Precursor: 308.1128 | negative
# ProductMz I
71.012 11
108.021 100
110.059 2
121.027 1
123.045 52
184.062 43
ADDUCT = [M-H]-
FORMULA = C15H19NO6
FRAGMENTS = 184.062 C8H10NO4-; 123.045 C7H7O2-; 108.021 C6H4O2-
SMILES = COc1ccccc1OCCC(=O)N1CCOCC1C(=O)O
NAME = 4-[3-(2-methoxyphenoxy)propanoyl]morpholine-3-carboxylic acid
INSTRUMENT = Bruker timsTOF Pro 2
COLLISION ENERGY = 20/40/60 eV combined
CCS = 242.2
